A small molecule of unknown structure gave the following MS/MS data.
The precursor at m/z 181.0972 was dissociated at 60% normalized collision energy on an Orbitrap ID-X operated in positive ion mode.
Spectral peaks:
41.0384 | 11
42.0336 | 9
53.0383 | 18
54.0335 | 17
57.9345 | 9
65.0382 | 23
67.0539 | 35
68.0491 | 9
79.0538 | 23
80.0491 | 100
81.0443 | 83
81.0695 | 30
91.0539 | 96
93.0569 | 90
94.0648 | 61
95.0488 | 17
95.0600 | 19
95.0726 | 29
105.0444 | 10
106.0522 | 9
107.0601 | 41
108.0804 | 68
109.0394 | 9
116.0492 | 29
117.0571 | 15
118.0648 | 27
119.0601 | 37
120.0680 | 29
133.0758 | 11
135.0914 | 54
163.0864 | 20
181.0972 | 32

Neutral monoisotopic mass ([M+H]+): 181.0972 - 1.0073 = 180.0899 Da
Single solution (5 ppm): C9H12N2O2, +0.3 ppm, RDBE 5.
Main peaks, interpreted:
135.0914 C8H11N2+, loss of formic acid (or H2O + CO) (CH2O2)
120.0680 C7H8N2+, loss of C2H5O2
119.0601 C7H7N2+, loss of C2H6O2
118.0648 C8H8N+, loss of CH5NO2
116.0492 C8H6N+, loss of CH7NO2
107.0601 C6H7N2+, loss of C3H6O2
93.0569 C6H7N+, loss of C3H6NO2
81.0443 C4H5N2+, loss of C5H8O2
67.0539 C5H7+, loss of C4H6N2O2
Matched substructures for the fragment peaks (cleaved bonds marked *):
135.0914 *c1n[nH]c2c1CCCCC2
67.0539 *CCCCC*
Record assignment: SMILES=O=C(O)c1n[nH]c2c1CCCCC2; formula=C9H12N2O2
